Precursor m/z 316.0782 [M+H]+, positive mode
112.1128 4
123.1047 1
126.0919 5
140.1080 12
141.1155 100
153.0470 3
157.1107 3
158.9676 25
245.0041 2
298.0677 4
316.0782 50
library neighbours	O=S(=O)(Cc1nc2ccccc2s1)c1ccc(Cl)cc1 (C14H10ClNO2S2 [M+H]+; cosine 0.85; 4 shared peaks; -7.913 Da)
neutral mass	315.0696
formula	C14H18ClNO3S
smiles	c1cc(S(=O)(=O)C(C)(C)C(=O)NCC(=C)C)ccc1Cl
instrument	Bruker timsTOF Pro 2
collision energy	20 eV
